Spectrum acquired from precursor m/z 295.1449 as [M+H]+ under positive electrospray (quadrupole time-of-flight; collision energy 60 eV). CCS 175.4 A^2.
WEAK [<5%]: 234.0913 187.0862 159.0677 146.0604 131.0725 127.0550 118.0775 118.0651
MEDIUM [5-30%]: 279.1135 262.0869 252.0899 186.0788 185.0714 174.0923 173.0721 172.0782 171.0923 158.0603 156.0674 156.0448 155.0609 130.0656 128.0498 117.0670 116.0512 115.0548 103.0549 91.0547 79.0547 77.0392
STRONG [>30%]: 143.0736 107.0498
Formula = C18H18N2O2
Smiles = CC(C)c1ccc2nc(Cc3ccc(O)cc3)[nH]c(=O)c2c1
Name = 2-[(4-hydroxyphenyl)methyl]-6-(propan-2-yl)-3,4-dihydroquinazolin-4-one
